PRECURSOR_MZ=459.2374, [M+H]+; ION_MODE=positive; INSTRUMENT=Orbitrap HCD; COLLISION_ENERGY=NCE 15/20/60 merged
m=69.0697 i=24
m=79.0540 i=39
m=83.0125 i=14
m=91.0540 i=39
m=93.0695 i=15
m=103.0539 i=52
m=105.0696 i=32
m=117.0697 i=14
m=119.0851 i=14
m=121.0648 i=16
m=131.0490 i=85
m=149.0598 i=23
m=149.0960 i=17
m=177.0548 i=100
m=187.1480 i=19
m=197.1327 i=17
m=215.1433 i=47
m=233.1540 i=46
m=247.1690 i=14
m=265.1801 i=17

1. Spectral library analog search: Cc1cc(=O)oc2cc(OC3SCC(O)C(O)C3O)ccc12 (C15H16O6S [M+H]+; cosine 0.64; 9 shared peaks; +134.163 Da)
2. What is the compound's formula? C26H34O7
3. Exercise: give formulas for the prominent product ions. 177.0548 C10H9O3+; 131.0490 C9H7O+; 103.0539 C8H7+
4. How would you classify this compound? Fatty Acyls / Fatty acids and conjugates
5. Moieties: carboxylic acid, ester, methoxy, epoxide, prenyl
6. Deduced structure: COC1C(OC(=O)C=CC=CC=CC=CC(=O)O)CCC2(CO2)C1C1(C)OC1CC=C(C)C
7. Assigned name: fumagillin
